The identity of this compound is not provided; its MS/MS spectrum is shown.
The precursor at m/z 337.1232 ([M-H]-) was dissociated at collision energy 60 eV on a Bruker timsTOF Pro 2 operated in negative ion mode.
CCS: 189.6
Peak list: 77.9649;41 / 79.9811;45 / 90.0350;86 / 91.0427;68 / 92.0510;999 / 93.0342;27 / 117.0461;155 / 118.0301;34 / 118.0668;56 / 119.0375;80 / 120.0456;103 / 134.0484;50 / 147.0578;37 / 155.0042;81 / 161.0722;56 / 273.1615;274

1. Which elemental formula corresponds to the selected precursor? C16H21N2O4S-
2. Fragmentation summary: 155.0042 C6H5NO2S-, 120.0456 C7H6NO-, 119.0375 C7H5NO-, 92.0510 C6H6N-, 90.0350 C6H4N-
3. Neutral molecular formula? C16H22N2O4S
4. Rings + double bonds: 7
5. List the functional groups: amide, sulfonamide, benzene ring, pyrrolidine
6. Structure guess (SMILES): CC1N(C(=O)c2ccc(S(N)(=O)=O)cc2)CCC12CCOCC2
